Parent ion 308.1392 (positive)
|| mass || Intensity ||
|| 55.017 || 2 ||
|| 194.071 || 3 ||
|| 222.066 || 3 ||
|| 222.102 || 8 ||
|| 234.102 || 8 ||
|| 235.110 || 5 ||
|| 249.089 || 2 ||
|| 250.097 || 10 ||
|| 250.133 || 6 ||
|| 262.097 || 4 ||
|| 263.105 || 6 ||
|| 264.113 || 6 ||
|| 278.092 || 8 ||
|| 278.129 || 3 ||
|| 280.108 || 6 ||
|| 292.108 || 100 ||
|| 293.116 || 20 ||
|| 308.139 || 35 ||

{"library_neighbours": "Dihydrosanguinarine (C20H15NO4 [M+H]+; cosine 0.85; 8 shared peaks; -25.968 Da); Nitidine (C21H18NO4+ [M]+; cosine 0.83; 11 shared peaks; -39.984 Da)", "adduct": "[M+H]+", "neutral_mass": "307.1321", "formula": "C18H17N3O2", "name": "2-amino-4-(1,3-benzodioxol-5-yl)-8-methyl-5,6,7,8-tetrahydro-3-quinolinecarbonitrile", "smiles": "c1c(-c2c(C#N)c(N)nc3c2CCCC3C)ccc2c1OCO2", "instrument": "Orbitrap ID-X", "collision_energy": "NCE 60%"}
